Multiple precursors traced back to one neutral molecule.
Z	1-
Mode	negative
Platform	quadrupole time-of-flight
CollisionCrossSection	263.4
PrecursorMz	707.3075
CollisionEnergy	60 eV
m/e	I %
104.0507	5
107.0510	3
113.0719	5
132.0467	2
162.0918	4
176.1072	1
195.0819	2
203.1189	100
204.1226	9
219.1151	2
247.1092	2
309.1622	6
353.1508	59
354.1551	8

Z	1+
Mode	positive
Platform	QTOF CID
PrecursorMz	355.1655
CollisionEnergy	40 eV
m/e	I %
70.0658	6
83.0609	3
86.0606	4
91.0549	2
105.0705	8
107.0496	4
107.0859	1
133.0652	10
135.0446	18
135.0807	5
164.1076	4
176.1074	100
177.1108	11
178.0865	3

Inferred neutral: 354.1574 from 707.3075 as [2M-H]-, 354.1582 from 355.1655 as [M+H]+
1. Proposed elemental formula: C20H22N2O4
2. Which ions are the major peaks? from the [M+H]+ precursor, 176.1074 C11H14NO+; 135.0446 C8H7O2+; 133.0652 C9H9O+; 105.0705 C8H9+; 70.0658 C4H8N+
3. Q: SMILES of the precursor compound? CC(C(=O)NCc1ccc(C(=O)O)cc1)N1CCOc2ccccc2C1
